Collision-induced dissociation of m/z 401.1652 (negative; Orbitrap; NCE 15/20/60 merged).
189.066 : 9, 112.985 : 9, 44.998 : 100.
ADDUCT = [M+HCOO]-
FORMULA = C19H24N4OS
SMILES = c1cc(CNC(=O)N2CCC(c3nc4c(s3)CCCC4)CC2)ccn1
